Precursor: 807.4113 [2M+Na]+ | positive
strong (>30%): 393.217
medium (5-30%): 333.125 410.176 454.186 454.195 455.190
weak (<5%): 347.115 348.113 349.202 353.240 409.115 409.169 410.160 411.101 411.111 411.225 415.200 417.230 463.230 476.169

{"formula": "C24H28N2O3", "smiles": "Cc1c(NC(=O)CC2CCCc3ccccc32)cccc1C(=O)N1CCOCC1", "name": "N-[2-methyl-3-(morpholine-4-carbonyl)phenyl]-2-(1,2,3,4-tetrahydronaphthalen-1-yl)acetamide", "instrument": "Bruker timsTOF Pro 2", "collision_energy": "20 eV", "ccs": "275.5"}
